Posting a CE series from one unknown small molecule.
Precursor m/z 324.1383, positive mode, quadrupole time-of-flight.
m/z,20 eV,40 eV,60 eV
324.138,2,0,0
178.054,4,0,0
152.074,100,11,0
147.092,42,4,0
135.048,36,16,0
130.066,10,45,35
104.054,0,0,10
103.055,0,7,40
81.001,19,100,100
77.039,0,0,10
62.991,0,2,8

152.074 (C5H14NO2S+) rules the low-energy spectrum, and 81.001 (CH5O2S+) rules the high-energy one.
{"adduct": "[M+H]+", "formula": "C15H21N3O3S", "smiles": "CC(CCS(C)(=O)=O)NC(=O)NCCc1cccc(C#N)c1"}
